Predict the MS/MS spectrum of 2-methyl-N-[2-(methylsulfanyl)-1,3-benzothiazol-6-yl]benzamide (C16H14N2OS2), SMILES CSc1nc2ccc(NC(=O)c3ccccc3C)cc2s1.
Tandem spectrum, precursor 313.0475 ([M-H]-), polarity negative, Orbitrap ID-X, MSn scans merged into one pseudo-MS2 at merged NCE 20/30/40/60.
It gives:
s, > 30 %	57.9755, 206.9690, 298.0238, 313.0472
m, 5–30 %	41.9984, 174.9971, 176.0172, 254.0102, 265.0435, 297.0159
